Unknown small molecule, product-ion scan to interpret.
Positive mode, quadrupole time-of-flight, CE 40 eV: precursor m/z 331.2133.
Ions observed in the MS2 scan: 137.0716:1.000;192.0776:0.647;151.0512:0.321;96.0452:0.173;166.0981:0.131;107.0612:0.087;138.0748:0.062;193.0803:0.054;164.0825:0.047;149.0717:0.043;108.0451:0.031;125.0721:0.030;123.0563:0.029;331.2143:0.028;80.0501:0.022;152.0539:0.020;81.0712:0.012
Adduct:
[M+H]+
Anyone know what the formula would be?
C18H26N4O2
Molecular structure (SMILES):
COc1ncnc2c1CN(C(=O)NC1CC1C1CCCCC1)CC2
